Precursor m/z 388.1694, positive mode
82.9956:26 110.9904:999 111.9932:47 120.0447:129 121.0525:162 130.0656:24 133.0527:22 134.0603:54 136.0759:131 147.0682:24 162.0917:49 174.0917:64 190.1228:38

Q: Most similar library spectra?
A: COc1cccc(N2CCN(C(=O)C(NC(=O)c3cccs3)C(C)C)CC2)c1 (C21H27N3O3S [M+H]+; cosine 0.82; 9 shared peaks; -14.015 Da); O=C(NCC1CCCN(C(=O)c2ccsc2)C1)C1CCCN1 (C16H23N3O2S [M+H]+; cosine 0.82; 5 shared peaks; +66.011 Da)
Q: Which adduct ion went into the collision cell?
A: [M+H]+
Q: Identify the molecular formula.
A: C20H25N3O3S
Q: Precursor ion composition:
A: C20H26N3O3S+
Q: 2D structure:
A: COc1ccccc1N1CCC(NC(=O)C(C)NC(=O)c2cccs2)CC1
Q: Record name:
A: N-[1-(2-methoxyphenyl)piperidin-4-yl]-2-[(thiophen-2-yl)formamido]propanamide
Q: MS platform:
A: Bruker timsTOF Pro 2
Q: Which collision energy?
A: 60 eV
Q: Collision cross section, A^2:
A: 193.0
